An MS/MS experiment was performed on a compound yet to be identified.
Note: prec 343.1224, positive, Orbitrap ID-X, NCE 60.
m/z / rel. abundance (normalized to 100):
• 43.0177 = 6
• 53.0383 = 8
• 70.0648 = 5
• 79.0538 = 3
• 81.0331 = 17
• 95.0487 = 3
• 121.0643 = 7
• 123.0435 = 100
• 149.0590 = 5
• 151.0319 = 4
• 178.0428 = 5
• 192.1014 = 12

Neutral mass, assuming [M+H]+: 343.1224 - 1.0073 = 342.1151 Da.
Q: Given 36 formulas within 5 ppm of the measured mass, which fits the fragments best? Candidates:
C17H18N4O2S +0.2 ppm, 100%
C16H20ClFN2O3 +1.4 ppm, 100%
C15H20FN2O4P +1.9 ppm, 100%
C14H16F2N4O4 +3.4 ppm, 100%
Tie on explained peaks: C17H18N4O2S vs C14H16F2N4O4. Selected C17H18N4O2S at +0.2 ppm, RDBE 11.
Annotated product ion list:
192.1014 C11H14NO2+, loss of C6H5N3S
178.0428 C8H8N3S+, loss of C9H11NO2
149.0590 C9H9O2+, loss of C8H10N4S
123.0435 C7H7O2+, loss of C10H12N4S
81.0331 C5H5O+, loss of C12H14N4OS
70.0648 C4H8N+, loss of C13H11N3O2S
53.0383 C4H5+, loss of C13H14N4O2S
Interpreted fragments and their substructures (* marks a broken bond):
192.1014 *CCN(CC*)C(=O)c1cc(C)oc1C
123.0435 *C(=O)c1cc(C)oc1C
The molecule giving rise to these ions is Cc1cc(C(=O)N2CCN(c3ncnc4ccsc34)CC2)c(C)o1 (C17H18N4O2S).
